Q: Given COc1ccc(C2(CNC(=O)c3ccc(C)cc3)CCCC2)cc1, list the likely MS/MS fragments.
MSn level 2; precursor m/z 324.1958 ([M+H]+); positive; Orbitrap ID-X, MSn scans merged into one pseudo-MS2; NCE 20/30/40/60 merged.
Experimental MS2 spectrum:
[121.0645,1000]
[119.0489,730]
[136.0755,695]
[91.0541,370]
[65.0384,273]
[324.1958,263]
[189.1273,227]
[93.0697,213]
[78.0463,209]
[216.1384,167]
[44.0130,83]
[109.0645,53]
[81.0696,49]
[95.0490,45]
[77.0384,37]
[51.0229,31]
[52.0307,24]
